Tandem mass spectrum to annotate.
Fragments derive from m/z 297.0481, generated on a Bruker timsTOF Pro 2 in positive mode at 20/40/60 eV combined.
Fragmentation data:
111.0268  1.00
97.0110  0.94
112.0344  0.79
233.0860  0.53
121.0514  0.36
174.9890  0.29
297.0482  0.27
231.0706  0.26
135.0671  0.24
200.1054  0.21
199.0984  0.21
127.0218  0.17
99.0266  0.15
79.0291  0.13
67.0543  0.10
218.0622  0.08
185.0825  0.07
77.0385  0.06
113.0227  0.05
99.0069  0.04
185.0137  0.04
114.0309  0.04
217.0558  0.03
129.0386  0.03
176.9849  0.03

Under [M+H]+, neutral M equals 297.0481 - 1.0073 = 296.0408 Da.
A 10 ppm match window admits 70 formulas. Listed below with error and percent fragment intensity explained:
C9H6F2N8S +1.4 ppm, 70%
C8H13FN4O3S2 -1.6 ppm, 76%
C11H12N4O2S2 +2.2 ppm, 93%
C10H14ClFN2O3S +3.6 ppm, 72%
C8H11ClF2N6S -4.8 ppm, 73%
The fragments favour C11H12N4O2S2 (+2.2 ppm; RDBE 8).
The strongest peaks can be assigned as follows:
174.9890 C6H7O2S2+, loss of C5H6N4
121.0514 C5H5N4+, loss of C6H8O2S2
112.0344 C6H8S+, loss of C5H5N4O2S
111.0268 C6H7S+, loss of C5H6N4O2S
99.0266 C5H7S+, loss of C6H6N4O2S
97.0110 C5H5S+, loss of C6H8N4O2S
79.0291 C4H3N2+, loss of C7H10N2O2S2
Substructures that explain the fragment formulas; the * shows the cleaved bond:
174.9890 *S(=O)(=O)c1cc(C)c(C)s1
121.0514 *Nc1nn(C)cc1C#N
112.0344 *c1cc(C)c(C)s1
111.0268 *c1cc(C)c(C)s1
Annotation: Cc1cc(S(=O)(=O)Nc2nn(C)cc2C#N)sc1C, C11H12N4O2S2
